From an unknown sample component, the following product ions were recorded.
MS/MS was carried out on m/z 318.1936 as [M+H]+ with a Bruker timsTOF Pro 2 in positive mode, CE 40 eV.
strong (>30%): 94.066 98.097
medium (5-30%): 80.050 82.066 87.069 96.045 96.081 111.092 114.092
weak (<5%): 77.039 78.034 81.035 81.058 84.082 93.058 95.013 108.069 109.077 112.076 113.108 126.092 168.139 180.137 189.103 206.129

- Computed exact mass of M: 317.1852
- What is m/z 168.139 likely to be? C10H18NO+
- Which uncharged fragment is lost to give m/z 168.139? C6H6N4O
- Is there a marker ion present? 84.082 = tetrahydropyridinium (piperidine type)
- Which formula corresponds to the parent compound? C16H23N5O2
- Title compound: 1-(4-{[5-(furan-2-yl)-2H-1,2,3,4-tetrazol-2-yl]methyl}piperidin-1-yl)-2,2-dimethylpropan-1-one
- Top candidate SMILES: CC(C)(C)C(=O)N1CCC(Cn2nnc(-c3ccco3)n2)CC1
